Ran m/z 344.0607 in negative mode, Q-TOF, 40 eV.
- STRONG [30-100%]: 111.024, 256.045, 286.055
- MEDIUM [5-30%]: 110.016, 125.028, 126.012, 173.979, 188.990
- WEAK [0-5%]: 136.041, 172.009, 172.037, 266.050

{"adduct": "[M-H]-", "neutral_mass": "345.0682", "precursor_ion": "C14H15FNO6S-", "formula": "C14H16FNO6S", "rdbe": "7", "smiles": "O=C(O)COc1ccc(S(=O)(=O)NCC2=CCCOC2)cc1F"}
